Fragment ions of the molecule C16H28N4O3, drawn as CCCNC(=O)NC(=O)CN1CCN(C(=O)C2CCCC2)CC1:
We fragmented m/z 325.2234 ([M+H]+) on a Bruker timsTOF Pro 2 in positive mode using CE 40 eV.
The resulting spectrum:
99.0921	100	C5H11N2+
170.0930	90	C7H12N3O2+
69.0702	48	C5H9+
144.1137	12	C6H14N3O+
97.0651	10	C6H9O+
127.0504	6	C5H7N2O2+
84.0686	4	C4H8N2+
70.0655	4	C4H8N+
143.0821	4	C6H11N2O2+
101.0347	3	C3H5N2O2+
195.1485	3	C11H19N2O+
